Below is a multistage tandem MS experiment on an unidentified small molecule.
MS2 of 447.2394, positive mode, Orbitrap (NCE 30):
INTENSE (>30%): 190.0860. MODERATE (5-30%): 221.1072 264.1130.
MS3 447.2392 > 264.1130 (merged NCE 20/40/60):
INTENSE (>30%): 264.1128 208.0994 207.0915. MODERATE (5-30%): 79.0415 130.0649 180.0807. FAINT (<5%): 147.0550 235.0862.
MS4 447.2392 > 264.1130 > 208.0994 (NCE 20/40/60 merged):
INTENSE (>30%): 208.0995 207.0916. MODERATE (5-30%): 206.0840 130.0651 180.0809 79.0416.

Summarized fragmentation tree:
C26H31N4O3+ -(C10H17NO2)-> C16H14N3O+ -(C2H2NO)-> C14H12N2+
ADDUCT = [M+H]+
FORMULA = C26H30N4O3
SMILES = Cc1nc2ccccc2c(=O)n1CC1CCN(C(=O)c2ccc(N3CCOCC3)cc2)CC1
